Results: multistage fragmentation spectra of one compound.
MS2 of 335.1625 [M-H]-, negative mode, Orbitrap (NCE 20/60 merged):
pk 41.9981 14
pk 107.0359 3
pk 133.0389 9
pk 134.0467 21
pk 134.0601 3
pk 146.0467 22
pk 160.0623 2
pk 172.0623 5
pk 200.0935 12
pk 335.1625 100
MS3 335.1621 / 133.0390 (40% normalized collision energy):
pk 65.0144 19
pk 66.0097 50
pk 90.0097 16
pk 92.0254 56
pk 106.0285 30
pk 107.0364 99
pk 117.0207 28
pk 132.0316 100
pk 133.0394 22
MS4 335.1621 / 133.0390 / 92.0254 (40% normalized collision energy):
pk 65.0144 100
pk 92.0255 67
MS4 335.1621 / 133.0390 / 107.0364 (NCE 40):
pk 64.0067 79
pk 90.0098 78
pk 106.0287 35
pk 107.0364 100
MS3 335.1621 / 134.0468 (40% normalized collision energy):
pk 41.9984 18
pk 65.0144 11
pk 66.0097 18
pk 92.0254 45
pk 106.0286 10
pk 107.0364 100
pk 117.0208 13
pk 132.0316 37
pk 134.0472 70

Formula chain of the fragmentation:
C18H19N6O-, minus C13H16NO gives C5H3N5-, minus CHN2 gives C4H2N3-
C18H19N6O-, minus C13H16NO gives C5H3N5-, minus CN gives C4H3N4-
C18H19N6O-, minus C13H15NO gives C5H4N5-
Question: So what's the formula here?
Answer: C18H20N6O
Question: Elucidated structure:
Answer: Cc1ccccc1C(=O)NC1CCN(c2ncnc3nc[nH]c23)CC1
